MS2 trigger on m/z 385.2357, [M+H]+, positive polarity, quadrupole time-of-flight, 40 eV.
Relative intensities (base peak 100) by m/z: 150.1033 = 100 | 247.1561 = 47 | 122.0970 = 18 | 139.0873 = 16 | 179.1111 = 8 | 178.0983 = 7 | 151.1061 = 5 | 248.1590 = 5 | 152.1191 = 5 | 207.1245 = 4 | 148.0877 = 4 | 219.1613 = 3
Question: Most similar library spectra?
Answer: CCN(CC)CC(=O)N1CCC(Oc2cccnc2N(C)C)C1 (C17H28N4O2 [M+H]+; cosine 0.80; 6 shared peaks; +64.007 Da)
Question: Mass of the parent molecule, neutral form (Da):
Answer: 384.2274
Question: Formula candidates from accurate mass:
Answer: C11H30FN10O2P (+2.4 ppm), C20H28N6O2 (+2.7 ppm), C15H28F4N6O (+6.1 ppm), C13H33FN8S2 (+8.0 ppm); 52 CHNOPSFCl formulas within 10 ppm
Question: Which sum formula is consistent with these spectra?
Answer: C20H28N6O2
Question: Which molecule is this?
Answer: 3-(3-{[2-(dimethylamino)pyridin-3-yl]oxy}pyrrolidin-1-yl)-1-(1-methyl-1H-pyrazol-4-yl)piperidin-2-one
Question: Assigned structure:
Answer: CN(C)c1ncccc1OC1CCN(C2CCCN(c3cnn(C)c3)C2=O)C1
